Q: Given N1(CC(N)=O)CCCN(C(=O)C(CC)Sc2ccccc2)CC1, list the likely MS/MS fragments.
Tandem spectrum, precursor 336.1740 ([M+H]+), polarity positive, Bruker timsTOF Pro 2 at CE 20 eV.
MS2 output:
113.108 9 [C6H13N2+]
115.087 3 [C5H11N2O+]
140.119 3 [C7H14N3+]
151.058 15 [C9H11S+]
158.129 51 [C7H16N3O+]
177.027 3 [C9H7NOS+]
236.111 19 [C13H18NOS+]
248.112 7 [C14H18NOS+]
291.153 30 [C16H23N2OS+]
336.175 100 [C17H26N3O2S+]
Ion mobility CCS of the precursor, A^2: 177.0
